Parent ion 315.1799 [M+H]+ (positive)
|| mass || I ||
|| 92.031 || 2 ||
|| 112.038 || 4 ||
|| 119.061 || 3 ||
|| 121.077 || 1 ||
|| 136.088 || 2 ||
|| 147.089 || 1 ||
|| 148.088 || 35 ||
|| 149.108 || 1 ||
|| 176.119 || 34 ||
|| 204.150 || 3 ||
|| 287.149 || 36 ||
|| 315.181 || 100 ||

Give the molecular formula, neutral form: C15H21F3N4. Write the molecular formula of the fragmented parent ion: C15H22F3N4+. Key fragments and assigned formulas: 287.149 C13H18F3N4+; 176.119 C10H14N3+; 148.088 C8H10N3+. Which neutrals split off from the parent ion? C2H4 (ethylene) to 287.149. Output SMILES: C1CC(c2nc(C)cc(NCC3CN(CC(F)(F)F)C3)n2)C1. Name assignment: 2-cyclobutyl-6-methyl-N-{[1-(2,2,2-trifluoroethyl)azetidin-3-yl]methyl}pyrimidin-4-amine. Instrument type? Bruker timsTOF Pro 2. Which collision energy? 20/40/60 eV combined. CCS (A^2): 174.8.
